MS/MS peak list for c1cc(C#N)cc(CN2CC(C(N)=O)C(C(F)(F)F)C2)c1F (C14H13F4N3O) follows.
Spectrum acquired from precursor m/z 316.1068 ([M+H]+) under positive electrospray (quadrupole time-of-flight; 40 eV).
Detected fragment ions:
over 30%: m/z 134.0407 [C5H6F2NO+]
5 to 30%: m/z 107.0295 [C7H4F+] 299.0802 [C14H11F4N2O+]
up to 5%: m/z 137.0217 [C5H4F3O+] 109.0264 [C4H4F3+]
Ion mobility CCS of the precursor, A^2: 167.5
